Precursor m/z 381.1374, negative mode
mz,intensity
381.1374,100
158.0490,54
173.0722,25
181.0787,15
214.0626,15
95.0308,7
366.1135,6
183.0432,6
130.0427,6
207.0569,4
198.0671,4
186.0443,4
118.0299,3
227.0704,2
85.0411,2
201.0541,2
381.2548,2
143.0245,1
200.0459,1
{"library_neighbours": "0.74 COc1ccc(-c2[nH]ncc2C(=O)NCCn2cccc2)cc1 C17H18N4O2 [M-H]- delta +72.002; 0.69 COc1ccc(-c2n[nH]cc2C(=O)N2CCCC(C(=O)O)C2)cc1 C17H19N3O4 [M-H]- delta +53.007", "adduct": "[M-H]-", "candidate_formulas": "C15H28ClF4O2P (-1.3 ppm), C20H19FN4O3 (+1.5 ppm), C16H28Cl2N2O4 (+5.4 ppm); 116 CHNOPSFCl formulas within 10 ppm", "formula": "C20H19FN4O3", "rdbe": "13", "groups": "amide; methoxy; benzene ring; pyrazole; aryl fluoride", "smiles": "COc1ccc(-c2n[nH]cc2C(=O)NCCNC(=O)c2ccc(F)cc2)cc1", "instrument": "Bruker timsTOF Pro 2", "collision_energy": "20/40/60 eV combined", "ccs": "193.2"}
